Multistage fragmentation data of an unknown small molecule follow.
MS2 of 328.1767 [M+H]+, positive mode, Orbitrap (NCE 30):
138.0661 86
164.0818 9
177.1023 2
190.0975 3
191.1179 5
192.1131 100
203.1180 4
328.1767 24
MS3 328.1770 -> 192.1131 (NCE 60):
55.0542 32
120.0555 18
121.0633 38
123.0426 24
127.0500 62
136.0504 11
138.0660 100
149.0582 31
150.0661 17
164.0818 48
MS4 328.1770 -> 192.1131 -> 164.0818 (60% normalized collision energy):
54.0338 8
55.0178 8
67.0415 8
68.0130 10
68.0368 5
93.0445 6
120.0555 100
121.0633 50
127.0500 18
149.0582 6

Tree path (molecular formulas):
C17H22N5O2+ -(C7H8N2O)-> C10H14N3O+ -(C2H4)-> C8H10N3O+
formula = C17H21N5O2
smiles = COc1cnc(N2CCC(COc3ccc(C4CC4)nn3)C2)nc1
